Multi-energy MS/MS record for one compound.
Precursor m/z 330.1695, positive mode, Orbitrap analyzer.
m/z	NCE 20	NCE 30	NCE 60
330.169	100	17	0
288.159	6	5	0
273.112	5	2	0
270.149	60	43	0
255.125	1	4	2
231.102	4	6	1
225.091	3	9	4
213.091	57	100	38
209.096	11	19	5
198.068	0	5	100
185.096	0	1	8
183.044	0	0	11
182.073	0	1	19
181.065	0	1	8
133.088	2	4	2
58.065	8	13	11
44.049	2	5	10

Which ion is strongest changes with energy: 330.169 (C19H24NO4+) at the low end, 198.068 (C13H10O2+) at the high end.
1. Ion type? [M+H]+
2. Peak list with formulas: 270.149 C17H20NO2+; 213.091 C14H13O2+; 209.096 C15H13O+; 198.068 C13H10O2+; 183.044 C12H7O2+; 182.073 C13H10O+; 58.065 C3H8N+
3. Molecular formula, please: C19H23NO4
4. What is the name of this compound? O-Acetylgalanthamine
5. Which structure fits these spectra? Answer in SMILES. COc1ccc2c3c1OC1CC(OC(C)=O)C=CC31CCN(C)C2
6. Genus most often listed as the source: Narcissus
